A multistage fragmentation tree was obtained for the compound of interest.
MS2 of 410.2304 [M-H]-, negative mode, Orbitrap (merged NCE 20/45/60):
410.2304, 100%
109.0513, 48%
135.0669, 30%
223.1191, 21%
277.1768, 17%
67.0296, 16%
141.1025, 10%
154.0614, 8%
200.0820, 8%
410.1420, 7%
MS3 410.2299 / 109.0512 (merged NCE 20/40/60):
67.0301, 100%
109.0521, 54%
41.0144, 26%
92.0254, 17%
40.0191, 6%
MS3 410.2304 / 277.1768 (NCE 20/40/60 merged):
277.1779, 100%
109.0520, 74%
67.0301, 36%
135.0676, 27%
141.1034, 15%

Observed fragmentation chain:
C21H28N7O2-, minus C17H23N3O2 gives C4H5N4-
C21H28N7O2-, minus C8H7NO gives C13H21N6O-
1. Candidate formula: C21H29N7O2
2. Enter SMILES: CC(C)NC(=O)CN1CCN(c2ncc(C(=O)NCc3ccccc3)c(N)n2)CC1
3. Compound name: 4-AMINO-N-BENZYL-2-(4-{[(PROPAN-2-YL)CARBAMOYL]METHYL}PIPERAZIN-1-YL)PYRIMIDINE-5-CARBOXAMIDE
